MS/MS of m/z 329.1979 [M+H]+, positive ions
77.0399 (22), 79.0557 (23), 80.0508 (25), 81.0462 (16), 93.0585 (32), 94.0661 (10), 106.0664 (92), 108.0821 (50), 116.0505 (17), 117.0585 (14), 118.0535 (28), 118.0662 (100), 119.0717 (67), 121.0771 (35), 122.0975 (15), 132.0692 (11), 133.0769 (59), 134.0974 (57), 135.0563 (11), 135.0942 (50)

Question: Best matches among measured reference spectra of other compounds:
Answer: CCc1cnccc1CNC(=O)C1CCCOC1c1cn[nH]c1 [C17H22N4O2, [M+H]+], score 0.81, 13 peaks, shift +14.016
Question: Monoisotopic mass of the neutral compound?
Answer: 328.1899
Question: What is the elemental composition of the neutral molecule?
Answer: C18H24N4O2
Question: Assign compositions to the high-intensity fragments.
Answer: 135.0942 C8H11N2+, 134.0974 C9H12N+, 133.0769 C8H9N2+, 118.0662 C8H8N+, 106.0664 C7H8N+
Question: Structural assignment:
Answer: CCc1cnccc1C(C)NC(=O)c1c[nH]nc1C1CCOCC1
Question: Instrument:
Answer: Bruker timsTOF Pro 2
Question: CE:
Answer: 60 eV
Question: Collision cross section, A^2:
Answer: 188.3
